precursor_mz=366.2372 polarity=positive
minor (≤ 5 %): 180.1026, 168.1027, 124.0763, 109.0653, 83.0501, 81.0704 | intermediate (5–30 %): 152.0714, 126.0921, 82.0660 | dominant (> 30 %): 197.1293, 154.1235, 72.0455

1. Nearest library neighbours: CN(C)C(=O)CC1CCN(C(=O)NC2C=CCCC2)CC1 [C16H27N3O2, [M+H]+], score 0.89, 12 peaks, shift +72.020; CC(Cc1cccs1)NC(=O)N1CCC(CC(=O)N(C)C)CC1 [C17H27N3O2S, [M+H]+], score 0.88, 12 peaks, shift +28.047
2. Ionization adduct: [M+H]+
3. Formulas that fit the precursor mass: C17H30F3N3O2 (+2.5 ppm), C19H31N3O4 (-4.2 ppm), C15H29F6N3 (+9.2 ppm); 29 CHNOPSFCl formulas within 10 ppm
4. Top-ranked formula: C17H30F3N3O2
5. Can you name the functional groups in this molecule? amide; urea; piperidine; trifluoromethyl
6. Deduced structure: C(C(NC(=O)N1CCC(CC(=O)N(C)C)CC1)C(F)(F)F)C(C)(C)C
7. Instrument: Bruker timsTOF Pro 2
8. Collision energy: 40 eV
9. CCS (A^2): 184.6
